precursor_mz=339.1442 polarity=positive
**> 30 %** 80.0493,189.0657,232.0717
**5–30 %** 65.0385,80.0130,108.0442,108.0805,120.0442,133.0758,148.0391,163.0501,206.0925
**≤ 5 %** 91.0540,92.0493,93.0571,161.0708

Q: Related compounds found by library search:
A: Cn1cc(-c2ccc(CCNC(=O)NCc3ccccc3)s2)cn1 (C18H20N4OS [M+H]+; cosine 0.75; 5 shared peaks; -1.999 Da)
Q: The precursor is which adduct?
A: [M+H]+
Q: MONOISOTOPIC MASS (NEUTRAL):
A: 338.1379
Q: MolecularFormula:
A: C18H18N4O3
Q: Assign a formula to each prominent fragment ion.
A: 232.0717 C11H10N3O3+; 206.0925 C10H12N3O2+; 189.0657 C10H9N2O2+; 133.0758 C8H9N2+; 108.0805 C7H10N+
Q: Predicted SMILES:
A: Cc1cccc(NC(=O)NCCn2nc(-c3ccco3)ccc2=O)c1
Q: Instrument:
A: Orbitrap ID-X, MSn scans merged into one pseudo-MS2
Q: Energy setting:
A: stepped or merged NCE 15/20/40/60
